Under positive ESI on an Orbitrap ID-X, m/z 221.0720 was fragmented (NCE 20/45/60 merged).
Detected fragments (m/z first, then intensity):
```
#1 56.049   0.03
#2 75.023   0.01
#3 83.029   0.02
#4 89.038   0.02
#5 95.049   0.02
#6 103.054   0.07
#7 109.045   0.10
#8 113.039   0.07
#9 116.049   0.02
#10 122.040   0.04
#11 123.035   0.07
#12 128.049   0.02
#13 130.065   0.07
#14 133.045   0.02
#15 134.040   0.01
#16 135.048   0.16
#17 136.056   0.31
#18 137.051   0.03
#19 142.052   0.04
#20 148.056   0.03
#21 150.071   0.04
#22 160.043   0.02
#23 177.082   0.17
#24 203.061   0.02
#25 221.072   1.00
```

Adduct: [M+H]+
Neutral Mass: 220.0648
Precursor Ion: C11H10FN2O2+
Fragments: 177.082 C10H10FN2+, 142.052 C9H6N2+, 109.045 C7H6F+
Formula: C11H9FN2O2
Rdbe: 8
Name: 1-(2-fluorophenyl)-5-methyl-1H-pyrazole-4-carboxylic acid
Smiles: Cc1c(C(=O)O)cnn1-c1ccccc1F
